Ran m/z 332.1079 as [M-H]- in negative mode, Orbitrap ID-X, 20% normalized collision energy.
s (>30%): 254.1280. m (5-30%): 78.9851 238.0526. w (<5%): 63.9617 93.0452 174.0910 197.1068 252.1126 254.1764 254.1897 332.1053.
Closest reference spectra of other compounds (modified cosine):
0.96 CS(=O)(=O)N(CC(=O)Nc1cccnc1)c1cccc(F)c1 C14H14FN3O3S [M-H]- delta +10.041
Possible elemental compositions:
C16H19N3O3S (+1.4 ppm), C10H25Cl2N5OS (-1.5 ppm), C11H14F3N7O2 (-2.8 ppm), C15H24ClNO3S (-4.1 ppm); 34 CHNOPSFCl formulas within 5 ppm
From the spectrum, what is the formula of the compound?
C16H19N3O3S
Which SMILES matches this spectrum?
Cc1ccc(C)c(N(CC(=O)Nc2cccnc2)S(C)(=O)=O)c1
